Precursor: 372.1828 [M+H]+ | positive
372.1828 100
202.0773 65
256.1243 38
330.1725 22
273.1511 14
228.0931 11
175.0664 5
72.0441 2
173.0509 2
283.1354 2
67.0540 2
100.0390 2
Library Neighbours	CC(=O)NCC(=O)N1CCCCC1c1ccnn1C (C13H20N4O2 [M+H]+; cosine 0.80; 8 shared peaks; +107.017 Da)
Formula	C19H22FN5O2
Fragments	330.1725 C17H21FN5O+, 256.1243 C15H15FN3+, 202.0773 C11H9FN3+
Smiles	CC(=O)NCC(=O)NC1CCN(c2ccc(-c3cccc(F)c3)nn2)CC1
Instrument	Orbitrap ID-X
Collision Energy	NCE 20/45/60 merged
